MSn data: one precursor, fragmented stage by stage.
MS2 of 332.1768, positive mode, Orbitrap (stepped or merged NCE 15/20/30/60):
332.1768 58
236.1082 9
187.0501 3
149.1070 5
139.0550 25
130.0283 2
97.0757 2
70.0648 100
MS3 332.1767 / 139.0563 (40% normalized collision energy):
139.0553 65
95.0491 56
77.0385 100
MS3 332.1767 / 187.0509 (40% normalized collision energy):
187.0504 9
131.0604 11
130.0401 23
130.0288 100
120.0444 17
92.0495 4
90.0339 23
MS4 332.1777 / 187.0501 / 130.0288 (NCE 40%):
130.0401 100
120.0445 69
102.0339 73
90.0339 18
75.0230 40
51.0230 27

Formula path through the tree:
C18H23FN3O2+, minus C10H15N3O gives C8H8FO+
Adduct: [M+H]+
Formula: C18H22FN3O2
Smiles: COc1ccc(CC(=O)N2CCCC2c2c(C)n[nH]c2C)cc1F
